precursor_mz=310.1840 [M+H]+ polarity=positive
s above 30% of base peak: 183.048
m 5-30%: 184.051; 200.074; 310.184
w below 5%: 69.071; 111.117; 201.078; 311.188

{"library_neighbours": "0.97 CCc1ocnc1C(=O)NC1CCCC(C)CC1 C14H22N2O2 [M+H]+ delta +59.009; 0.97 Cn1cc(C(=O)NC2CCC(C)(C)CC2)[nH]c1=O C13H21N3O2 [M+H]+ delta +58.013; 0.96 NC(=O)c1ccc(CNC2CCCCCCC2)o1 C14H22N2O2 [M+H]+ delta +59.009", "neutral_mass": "309.1763", "formula": "C17H27NO2S", "fragments": "200.074 C9H14NO2S+, 183.048 C9H11O2S+, 111.117 C8H15+, 69.071 C5H9+", "groups": "sulfone, secondary amine, benzene ring", "smiles": "c1cc(CNC(CCC)C2CCC2)cc(CS(C)(=O)=O)c1", "name": "(1-cyclobutylbutyl)({[3-(methanesulfonylmethyl)phenyl]methyl})amine", "instrument": "Bruker timsTOF Pro 2", "collision_energy": "20 eV", "ccs": "174.0"}
